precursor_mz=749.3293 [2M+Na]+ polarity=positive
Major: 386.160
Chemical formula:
C20H21N5O2
Double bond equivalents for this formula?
13
Instrument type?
Bruker timsTOF Pro 2
Which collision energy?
20 eV
Collision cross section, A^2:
270.3
